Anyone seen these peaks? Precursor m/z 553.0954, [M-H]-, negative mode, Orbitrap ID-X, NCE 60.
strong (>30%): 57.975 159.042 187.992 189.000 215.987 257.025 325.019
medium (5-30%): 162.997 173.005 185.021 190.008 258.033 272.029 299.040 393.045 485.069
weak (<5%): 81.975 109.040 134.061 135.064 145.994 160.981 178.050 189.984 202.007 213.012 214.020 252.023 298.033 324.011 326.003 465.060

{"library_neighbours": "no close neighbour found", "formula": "C27H18F4N4O3S", "fragments": "393.045 C22H9N4O2S-, 214.020 C11H6N2OS-, 190.008 C8H4N3OS-, 159.042 C8H6F3-, 134.061 C8H8NO-", "rdbe": "19", "smiles": "N#Cc1c(Oc2ccc(F)c(NC(=O)Cc3cccc(C(F)(F)F)c3)c2)ccc2nc(NC(=O)C3CC3)sc12"}
